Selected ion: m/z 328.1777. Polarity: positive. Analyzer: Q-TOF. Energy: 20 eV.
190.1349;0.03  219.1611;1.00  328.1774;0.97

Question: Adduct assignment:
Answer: [M+H]+
Question: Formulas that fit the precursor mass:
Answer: C14H22FN5O3 (-0.7 ppm), C17H21N5O2 (+2.7 ppm), C13H27ClFN3O3 (-6.3 ppm), C22H21N3 (-9.5 ppm); 30 CHNOPSFCl formulas within 10 ppm
Question: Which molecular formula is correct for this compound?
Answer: C17H21N5O2
Question: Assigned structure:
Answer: O=C(Cc1ccon1)N1CC(c2nc(C3CC3)n[nH]2)C(C2CC2)C1
